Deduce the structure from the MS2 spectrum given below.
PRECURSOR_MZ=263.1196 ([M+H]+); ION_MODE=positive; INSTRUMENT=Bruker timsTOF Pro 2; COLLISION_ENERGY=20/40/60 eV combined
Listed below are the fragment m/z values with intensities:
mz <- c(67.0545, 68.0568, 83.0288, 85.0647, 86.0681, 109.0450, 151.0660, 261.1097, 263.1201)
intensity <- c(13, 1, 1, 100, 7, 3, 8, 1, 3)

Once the [M+H]+ adduct is accounted for, M = 263.1196 - 1.0073 = 262.1123 Da.
Of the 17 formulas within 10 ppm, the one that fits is C14H15FN2O2 (+2.2 ppm, RDBE 8).
Can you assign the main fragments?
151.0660 C8H8FN2+, loss of C6H8O2
85.0647 C5H9O+, loss of C9H7FN2O
67.0545 C5H7+, loss of C9H9FN2O2
Fragment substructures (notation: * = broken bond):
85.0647 *C1CCCCO1
Output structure Cc1ccc(-c2noc(C3CCCCO3)n2)cc1F, formula C14H15FN2O2.
